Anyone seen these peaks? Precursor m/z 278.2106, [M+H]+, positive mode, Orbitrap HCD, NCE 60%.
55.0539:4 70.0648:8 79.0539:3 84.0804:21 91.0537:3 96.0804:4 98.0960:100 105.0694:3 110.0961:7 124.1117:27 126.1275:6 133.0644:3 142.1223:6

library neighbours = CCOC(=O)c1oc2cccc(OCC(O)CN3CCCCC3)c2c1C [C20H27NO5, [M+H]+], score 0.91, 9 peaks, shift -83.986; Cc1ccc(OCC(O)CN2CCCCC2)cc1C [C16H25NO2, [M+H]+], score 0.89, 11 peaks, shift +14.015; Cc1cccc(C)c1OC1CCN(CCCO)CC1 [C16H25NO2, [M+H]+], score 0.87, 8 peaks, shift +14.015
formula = C17H27NO2
precursor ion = C17H28NO2+
fragments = 124.1117 C8H14N+; 110.0961 C7H12N+; 98.0960 C6H12N+; 84.0804 C5H10N+; 70.0648 C4H8N+
smiles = CCCc1ccc(OCC(O)CN2CCCCC2)cc1
